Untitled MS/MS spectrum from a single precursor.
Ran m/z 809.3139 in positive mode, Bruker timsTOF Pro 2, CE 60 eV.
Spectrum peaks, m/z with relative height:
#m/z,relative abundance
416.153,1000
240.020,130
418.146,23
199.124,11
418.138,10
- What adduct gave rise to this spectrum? [2M+Na]+
- Write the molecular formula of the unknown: C21H23N5OS
- Predicted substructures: urea; benzene ring; pyridine
- Canonical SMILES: O=C(NCc1nnc(-c2ccccc2)s1)N1CCCCCC1c1ccncc1
